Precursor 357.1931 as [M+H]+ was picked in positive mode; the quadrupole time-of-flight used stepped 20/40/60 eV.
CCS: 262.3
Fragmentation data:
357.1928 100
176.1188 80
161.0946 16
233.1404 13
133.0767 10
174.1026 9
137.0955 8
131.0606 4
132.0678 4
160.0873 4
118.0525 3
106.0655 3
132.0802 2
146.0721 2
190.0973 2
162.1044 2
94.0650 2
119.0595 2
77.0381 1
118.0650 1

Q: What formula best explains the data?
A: C19H24N4O3
Q: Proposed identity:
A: 1-{2-[6-(dimethylamino)pyridazin-3-yl]pyrrolidin-1-yl}-2-(2-methoxyphenoxy)ethan-1-one
Q: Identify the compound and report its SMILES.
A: COc1ccccc1OCC(=O)N1CCCC1c1ccc(N(C)C)nn1
